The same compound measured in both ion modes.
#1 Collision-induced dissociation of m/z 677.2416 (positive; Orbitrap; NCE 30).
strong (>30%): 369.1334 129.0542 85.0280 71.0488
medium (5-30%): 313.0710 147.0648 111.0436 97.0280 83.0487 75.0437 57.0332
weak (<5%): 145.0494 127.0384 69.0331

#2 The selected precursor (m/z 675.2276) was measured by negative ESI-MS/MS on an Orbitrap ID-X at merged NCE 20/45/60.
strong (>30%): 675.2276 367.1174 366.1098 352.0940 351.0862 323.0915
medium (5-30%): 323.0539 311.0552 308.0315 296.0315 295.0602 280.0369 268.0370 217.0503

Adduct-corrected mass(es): 676.2343 from 677.2416 as [M+H]+, 676.2349 from 675.2276 as [M-H]-.
- Identify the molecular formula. C33H40O15
- Major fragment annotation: from the [M-H]- precursor, 367.1174 C21H19O6-; 366.1098 C21H18O6-; 352.0940 C20H16O6-; 351.0862 C20H15O6-; 323.0915 C19H15O5-
- Predicted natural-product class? Shikimates and Phenylpropanoids > Flavonoids
- Name: Sagittatoside A
- Which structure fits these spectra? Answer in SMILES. COc1ccc(-c2oc3c(CC=C(C)C)c(O)cc(O)c3c(=O)c2OC2OC(C)C(O)C(O)C2OC2OC(CO)C(O)C(O)C2O)cc1
- What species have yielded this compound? Epimedium sagittatum, Epimedium grandiflorum and 1 more
